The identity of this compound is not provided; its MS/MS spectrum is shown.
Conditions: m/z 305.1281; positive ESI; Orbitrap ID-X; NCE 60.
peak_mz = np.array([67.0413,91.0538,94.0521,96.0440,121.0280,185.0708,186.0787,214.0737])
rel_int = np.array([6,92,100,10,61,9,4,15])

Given [M+H]+, one obtains M = 305.1281 - 1.0073 = 304.1208 Da.
At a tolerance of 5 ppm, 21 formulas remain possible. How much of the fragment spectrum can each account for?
C9H14F2N8O2 +0.1 ppm, 100%
C11H20N4O4S +1.0 ppm, 91%
C19H16N2O2 -1.2 ppm, 100%
C10H18FN6O2P -1.5 ppm, 100%
C16H17FN2O3 -4.9 ppm, 100%
Result: C19H16N2O2 (-1.2 ppm, RDBE 13). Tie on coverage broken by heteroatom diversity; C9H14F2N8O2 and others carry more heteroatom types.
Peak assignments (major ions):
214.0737 C12H10N2O2+, loss of C7H7
186.0787 C11H10N2O+, loss of C8H7O
185.0708 C11H9N2O+, loss of C8H8O
121.0280 C7H5O2+, loss of C12H12N2
94.0521 C5H6N2+, loss of C14H11O2
91.0538 C7H7+, loss of C12H10N2O2; benzyl/tropylium
Record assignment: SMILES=c1(OCc2ccccc2)ccc(C(=O)Nc2cccnc2)cc1; formula=C19H16N2O2
